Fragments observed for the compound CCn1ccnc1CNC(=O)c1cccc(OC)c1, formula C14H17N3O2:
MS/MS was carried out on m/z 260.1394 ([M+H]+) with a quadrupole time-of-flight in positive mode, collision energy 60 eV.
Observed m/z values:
77.0394 (100, C6H5+), 92.0264 (90), 81.0455 (64, C4H5N2+), 107.0497 (25, C7H7O+), 109.0767 (21, C6H9N2+), 135.0464 (7), 79.0551 (4, C6H7+), 63.0236 (3, C5H3+)
